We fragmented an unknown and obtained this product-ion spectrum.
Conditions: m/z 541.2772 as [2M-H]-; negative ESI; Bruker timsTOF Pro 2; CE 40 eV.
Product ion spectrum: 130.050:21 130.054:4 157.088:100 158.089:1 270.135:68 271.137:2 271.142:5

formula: C13H21NO5
smiles: C(=O)(O)C1COCCN1C(=O)CCC1CCC(C)O1
